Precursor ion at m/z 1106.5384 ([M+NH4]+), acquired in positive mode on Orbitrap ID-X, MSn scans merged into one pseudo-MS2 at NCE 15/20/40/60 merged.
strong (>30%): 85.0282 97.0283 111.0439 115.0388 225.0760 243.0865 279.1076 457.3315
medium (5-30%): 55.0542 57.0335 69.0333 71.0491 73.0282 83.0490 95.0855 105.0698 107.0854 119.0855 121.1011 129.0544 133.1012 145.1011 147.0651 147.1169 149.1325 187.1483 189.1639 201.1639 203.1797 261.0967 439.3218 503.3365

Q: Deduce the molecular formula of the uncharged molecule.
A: C52H80O24
Q: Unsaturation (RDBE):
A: 13
Q: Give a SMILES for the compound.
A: CC1OC(OC2C(OC(=O)C34CCC(C)(C)CC3C3=CCC5C6(C)CC(O)C(OC7OC(C(=O)O)C(O)C(O)C7O)C(C)(C(=O)O)C6CCC5(C)C3(C)CC4)OCC(O)C2O)C(O)C(O)C1OC1OCC(O)C(O)C1O
Q: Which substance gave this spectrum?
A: 3-GluA-28-Xyl(1-4)Rha(1-2)Ara Medicagenic acid (NMR)
Q: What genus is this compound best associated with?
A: Medicago
